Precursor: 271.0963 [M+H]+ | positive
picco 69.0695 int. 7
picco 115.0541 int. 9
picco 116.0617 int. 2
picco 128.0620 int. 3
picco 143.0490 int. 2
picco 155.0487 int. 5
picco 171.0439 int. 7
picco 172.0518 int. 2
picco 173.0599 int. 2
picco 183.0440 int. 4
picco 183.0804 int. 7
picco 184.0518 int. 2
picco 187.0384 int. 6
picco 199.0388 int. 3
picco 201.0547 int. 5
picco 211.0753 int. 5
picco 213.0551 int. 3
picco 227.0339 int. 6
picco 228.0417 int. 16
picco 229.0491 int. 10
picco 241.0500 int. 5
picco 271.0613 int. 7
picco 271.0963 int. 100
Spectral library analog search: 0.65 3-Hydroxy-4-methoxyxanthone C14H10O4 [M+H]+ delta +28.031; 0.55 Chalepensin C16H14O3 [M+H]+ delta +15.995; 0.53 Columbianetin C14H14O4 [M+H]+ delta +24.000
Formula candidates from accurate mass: C14H16F2OS (+0.1 ppm), C16H14O4 (-0.7 ppm), C8H18N2O6S (+1.7 ppm), C8H16ClFN4O3 (-1.8 ppm), C10H15N4O3P (+3.1 ppm); 17 CHNOPSFCl formulas within 5 ppm
Best-fit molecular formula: C16H14O4
What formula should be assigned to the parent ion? C16H15O4+
Which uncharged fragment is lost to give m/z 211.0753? C2H4O2
What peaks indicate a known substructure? 69.0695 = prenyl cation
Output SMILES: CC(C)=CCc1c2ccoc2c(O)c2oc(=O)ccc12
Name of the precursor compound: Alloimperatorin
Instrument: Orbitrap ID-X, MSn scans merged into one pseudo-MS2
CE: merged NCE 20/40/45/60
